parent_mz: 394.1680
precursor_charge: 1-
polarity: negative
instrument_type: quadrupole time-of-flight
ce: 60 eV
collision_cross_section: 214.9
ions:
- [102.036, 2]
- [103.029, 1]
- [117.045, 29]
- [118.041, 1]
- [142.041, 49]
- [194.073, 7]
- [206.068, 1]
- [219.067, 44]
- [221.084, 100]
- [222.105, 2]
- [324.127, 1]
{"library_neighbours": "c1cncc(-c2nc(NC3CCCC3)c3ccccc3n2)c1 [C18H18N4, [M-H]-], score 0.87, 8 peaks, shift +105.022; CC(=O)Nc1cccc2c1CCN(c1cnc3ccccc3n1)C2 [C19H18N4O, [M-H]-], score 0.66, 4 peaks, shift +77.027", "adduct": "[M-H]-", "neutral_mass": "395.1746", "candidate_formulas": "C24H21N5O (+1.7 ppm), C10H27F2N7O5S (-2.4 ppm), C20H29NO5S (-3.5 ppm), C13H29ClF3N5OS (+4.9 ppm), C23H25NO5 (+5.1 ppm); 85 CHNOPSFCl formulas within 10 ppm", "formula": "C24H21N5O", "fragments": "221.084 C13H9N4-, 219.067 C13H7N4-, 142.041 C8H4N3-, 117.045 C7H5N2-", "groups": "amide, benzene ring, pyridine, pyrimidine", "smiles": "O=C(Nc1cccc(CNc2nc(-c3ccncc3)nc3ccccc23)c1)C1CC1"}
